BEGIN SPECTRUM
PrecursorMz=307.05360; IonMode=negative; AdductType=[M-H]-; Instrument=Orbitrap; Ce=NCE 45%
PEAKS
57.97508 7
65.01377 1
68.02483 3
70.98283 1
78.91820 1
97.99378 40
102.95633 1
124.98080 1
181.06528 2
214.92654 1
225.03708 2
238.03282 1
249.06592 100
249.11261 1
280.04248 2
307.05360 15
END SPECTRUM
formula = C17H12N2O2S
smiles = O=C(Nc1nccs1)c1ccc(C(=O)c2ccccc2)cc1
name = 4-benzoyl-N-(1,3-thiazol-2-yl)benzamide
